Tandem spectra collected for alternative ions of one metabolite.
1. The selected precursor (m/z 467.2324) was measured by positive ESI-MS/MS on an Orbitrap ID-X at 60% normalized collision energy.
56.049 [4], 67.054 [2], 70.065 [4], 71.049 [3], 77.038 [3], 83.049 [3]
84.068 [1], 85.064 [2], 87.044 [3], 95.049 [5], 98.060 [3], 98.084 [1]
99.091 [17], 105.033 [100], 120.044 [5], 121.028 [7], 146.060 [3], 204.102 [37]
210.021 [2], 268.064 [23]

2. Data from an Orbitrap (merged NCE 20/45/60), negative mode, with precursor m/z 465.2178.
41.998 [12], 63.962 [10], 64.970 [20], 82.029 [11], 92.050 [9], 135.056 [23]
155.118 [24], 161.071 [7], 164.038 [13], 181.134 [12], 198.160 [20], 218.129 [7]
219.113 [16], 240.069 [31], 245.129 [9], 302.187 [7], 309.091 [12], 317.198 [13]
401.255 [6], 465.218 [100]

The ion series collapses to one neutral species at 466.2251 from 467.2324 as [M+H]+, 466.2251 from 465.2178 as [M-H]-.
{"formula": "C22H34N4O5S", "fragments": "from the [M+H]+ precursor, 268.064 C12H14NO4S+; 120.044 C7H6NO+; 105.033 C7H5O+; 99.091 C5H11N2+; 95.049 C6H7O+", "smiles": "CCC(C)NC(=O)CN1CCN(C(=O)c2ccc(S(=O)(=O)NCC3CCCO3)cc2)CC1"}
